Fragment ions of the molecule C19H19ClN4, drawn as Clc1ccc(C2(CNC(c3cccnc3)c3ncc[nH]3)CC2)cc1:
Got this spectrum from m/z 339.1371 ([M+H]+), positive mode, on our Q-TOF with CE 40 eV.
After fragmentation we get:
No.	M/Z	intensity	ion
1	165.047	5	C10H10Cl+
2	158.072	100	C9H8N3+
3	157.062	2	C9H7N3+
4	137.016	8	C8H6Cl+
5	131.061	7	C8H7N2+
6	130.078	5	C10H10+
7	129.071	4	C10H9+
8	117.045	3	C7H5N2+
